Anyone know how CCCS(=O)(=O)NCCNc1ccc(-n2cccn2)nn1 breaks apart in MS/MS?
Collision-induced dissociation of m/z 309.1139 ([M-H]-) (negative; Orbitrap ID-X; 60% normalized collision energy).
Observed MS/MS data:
strong (>30%): 79.9805 [H2NO2S-] 122.0274 [C3H8NO2S-] 160.0619 [C7H6N5-] 67.0295 [C3H3N2-] 78.9727 [HNO2S-]
medium (5-30%): 203.1040 [C9H11N6-] 63.9618 [O2S-] 109.0512 61.9700 [NOS-] 50.0030 [C3N-]
weak (<5%): 119.0355 65.0139 [C3HN2-] 64.0186 [C4H2N-] 133.0512 [C6H5N4-] 131.0482 159.0540 [C7H5N5-]
